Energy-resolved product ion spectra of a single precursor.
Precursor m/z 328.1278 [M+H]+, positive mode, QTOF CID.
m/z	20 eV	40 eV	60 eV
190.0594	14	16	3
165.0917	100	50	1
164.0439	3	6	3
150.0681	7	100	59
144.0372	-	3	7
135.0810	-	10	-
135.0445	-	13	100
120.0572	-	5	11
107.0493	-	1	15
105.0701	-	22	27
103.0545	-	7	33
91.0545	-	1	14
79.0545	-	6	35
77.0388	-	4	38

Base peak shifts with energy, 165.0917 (C10H13O2+) first, then 135.0445 (C8H7O2+) at the top of the ramp.
Annotated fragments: 190.0594 C7H7F3N3+, 165.0917 C10H13O2+, 135.0445 C8H7O2+, 107.0493 C7H7O+, 105.0701 C8H9+, 103.0545 C8H7+, 91.0545 C7H7+, 79.0545 C6H7+
Formula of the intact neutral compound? C15H16F3N3O2
Assigned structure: COc1ccc(OC)c(C(C)Nc2nccc(C(F)(F)F)n2)c1
Identified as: N-[1-(2,5-dimethoxyphenyl)ethyl]-4-(trifluoromethyl)pyrimidin-2-amine
